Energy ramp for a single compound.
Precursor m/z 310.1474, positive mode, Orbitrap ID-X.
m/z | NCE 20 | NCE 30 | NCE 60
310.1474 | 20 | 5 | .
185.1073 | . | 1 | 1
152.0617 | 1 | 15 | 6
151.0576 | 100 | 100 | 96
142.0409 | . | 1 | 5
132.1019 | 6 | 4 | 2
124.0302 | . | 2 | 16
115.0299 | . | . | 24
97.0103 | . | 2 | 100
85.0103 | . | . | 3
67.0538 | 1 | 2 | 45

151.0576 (C9H11S+) rules the low-energy spectrum, and 97.0103 (C5H5S+) rules the high-energy one.
Question: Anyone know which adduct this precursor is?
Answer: [M+H]+
Question: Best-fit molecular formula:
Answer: C16H23NO3S
Question: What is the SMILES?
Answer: C1(CN(C)C(=O)C2(c3cccs3)CCCC2)COCCO1
